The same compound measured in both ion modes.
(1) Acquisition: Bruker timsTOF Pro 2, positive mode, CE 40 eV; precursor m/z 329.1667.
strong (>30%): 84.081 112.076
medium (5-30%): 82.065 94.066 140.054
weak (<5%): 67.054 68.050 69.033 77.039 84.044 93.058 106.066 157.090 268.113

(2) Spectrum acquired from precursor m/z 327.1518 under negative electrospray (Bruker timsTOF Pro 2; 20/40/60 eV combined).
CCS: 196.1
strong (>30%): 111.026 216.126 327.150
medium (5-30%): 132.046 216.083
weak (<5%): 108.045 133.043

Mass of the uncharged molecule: 328.1594 from 329.1667 as [M+H]+, 328.1591 from 327.1518 as [M-H]-.
Question: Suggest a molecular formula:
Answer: C19H21FN2O2
Question: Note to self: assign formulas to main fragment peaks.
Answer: from the [M+H]+ precursor, 112.076 C6H10NO+, 94.066 C6H8N+, 84.081 C5H10N+, 82.065 C5H8N+, 77.039 C6H5+
Question: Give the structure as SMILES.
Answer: O=C(Nc1cccc(COc2cccc(F)c2)c1)C1CCNCC1
Question: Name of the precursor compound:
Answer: N-{3-[(3-fluorophenoxy)methyl]phenyl}piperidine-4-carboxamide
